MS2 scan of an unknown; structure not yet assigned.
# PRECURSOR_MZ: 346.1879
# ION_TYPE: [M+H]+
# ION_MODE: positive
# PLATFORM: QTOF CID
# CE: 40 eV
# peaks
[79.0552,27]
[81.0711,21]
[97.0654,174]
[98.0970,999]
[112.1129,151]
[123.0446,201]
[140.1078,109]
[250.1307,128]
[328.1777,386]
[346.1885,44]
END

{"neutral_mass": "345.1801", "precursor_ion": "C17H24N5O3+", "neutral_losses": "H2O (water) to 328.1777", "formula": "C17H23N5O3", "smiles": "CCc1ccc(C(=O)Nc2ncn(CC(=O)N3CCCCCC3)n2)o1", "name": "N-{1-[2-(azepan-1-yl)-2-oxoethyl]-1H-1,2,4-triazol-3-yl}-5-ethylfuran-2-carboxamide"}
